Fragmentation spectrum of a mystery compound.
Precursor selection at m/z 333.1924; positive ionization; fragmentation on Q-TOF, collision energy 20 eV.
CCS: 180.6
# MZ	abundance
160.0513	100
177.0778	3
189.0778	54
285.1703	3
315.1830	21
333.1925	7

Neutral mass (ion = [M+H]+): 333.1924 - 1.0073 = 332.1851 Da.
25 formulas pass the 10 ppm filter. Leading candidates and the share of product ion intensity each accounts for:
C9H26ClFN8O2 0.0 ppm, 98%
C17H24N4O3 +0.9 ppm, 100%
C15H29N2O4P -4.1 ppm, 100%
C16H29ClN2O3 -4.7 ppm, 100%
C15H21FN8 -6.6 ppm, 88%
Rather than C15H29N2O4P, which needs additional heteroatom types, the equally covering C17H24N4O3 is selected (+0.9 ppm, RDBE 8).
Here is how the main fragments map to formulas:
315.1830 C17H23N4O2+, loss of water (H2O)
189.0778 C9H9N4O+, loss of C8H16O2
160.0513 C8H6N3O+, loss of C9H19NO2
Solution: N-[2-(4-hydroxyoxan-4-yl)-2-methylpropyl]-5-methylpyrazolo[1,5-a]pyrimidine-3-carboxamide (C17H24N4O3), SMILES Cc1ccn2ncc(C(=O)NCC(C)(C)C3(O)CCOCC3)c2n1.
